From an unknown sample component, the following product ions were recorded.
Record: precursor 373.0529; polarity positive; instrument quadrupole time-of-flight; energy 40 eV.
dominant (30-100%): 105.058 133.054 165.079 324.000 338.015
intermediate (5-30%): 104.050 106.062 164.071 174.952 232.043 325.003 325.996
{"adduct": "[M+NH4]+", "formula": "C14H13NO6S2", "smiles": "COC(=O)c1ccc(C)c(NS(=O)(=O)c2cc(C(=O)O)cs2)c1", "name": "5-{[5-(methoxycarbonyl)-2-methylphenyl]sulfamoyl}thiophene-3-carboxylic acid"}
